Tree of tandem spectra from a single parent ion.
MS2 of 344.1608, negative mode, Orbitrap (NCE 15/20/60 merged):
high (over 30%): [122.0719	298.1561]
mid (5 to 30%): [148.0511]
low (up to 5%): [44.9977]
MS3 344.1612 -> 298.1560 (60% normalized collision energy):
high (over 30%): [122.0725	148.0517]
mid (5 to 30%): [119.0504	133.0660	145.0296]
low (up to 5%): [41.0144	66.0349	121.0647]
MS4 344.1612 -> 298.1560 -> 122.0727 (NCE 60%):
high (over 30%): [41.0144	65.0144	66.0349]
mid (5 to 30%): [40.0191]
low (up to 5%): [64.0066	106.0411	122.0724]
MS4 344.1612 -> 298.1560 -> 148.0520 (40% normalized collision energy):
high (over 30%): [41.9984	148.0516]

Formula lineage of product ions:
C18H22N3O4- -(CH2O2)-> C17H20N3O2- -(C11H12O2)-> C6H8N3-
C18H22N3O4- -(CH2O2)-> C17H20N3O2- -(C10H14O)-> C7H6N3O-
Adduct: [M+HCOO]-
Formula: C17H21N3O2
Smiles: COc1ccc(CC(C)C(=O)Nc2cc(C3CC3)[nH]n2)cc1
